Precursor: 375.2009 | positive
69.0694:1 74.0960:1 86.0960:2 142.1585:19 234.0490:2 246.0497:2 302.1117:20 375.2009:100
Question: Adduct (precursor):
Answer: [M+H]+
Question: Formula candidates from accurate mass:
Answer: C13H31ClN4O6 (+1.1 ppm), C20H27FN4S (-1.1 ppm), C19H26N4O4 (-4.8 ppm); 33 CHNOPSFCl formulas within 5 ppm
Question: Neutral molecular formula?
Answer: C20H27FN4S
Question: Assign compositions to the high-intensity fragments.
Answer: 302.1117 C16H17FN3S+; 142.1585 C9H20N+
Question: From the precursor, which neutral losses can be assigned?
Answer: C4H11N (diethylamine) to 302.1117
Question: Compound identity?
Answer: 4-))4-(Diethylamino)-1-methylbutyl(amino-6-fluoro-2-(methylsulfanyl)-3-quinolinecarbonitrile
Question: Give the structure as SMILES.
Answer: CCN(CC)CCCC(C)Nc1c(C#N)c(SC)nc2ccc(F)cc12
Question: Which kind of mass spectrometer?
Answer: Orbitrap ID-X
Question: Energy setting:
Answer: NCE 20
